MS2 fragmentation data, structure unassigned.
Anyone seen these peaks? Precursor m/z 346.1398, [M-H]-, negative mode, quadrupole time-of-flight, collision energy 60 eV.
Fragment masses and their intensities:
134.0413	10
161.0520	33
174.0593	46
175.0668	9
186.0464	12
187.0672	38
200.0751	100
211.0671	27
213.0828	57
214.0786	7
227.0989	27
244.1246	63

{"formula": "C18H22FN3OS", "smiles": "CSC(C)C(=O)N1CCCCC1c1ncc(-c2cccc(F)c2)[nH]1"}
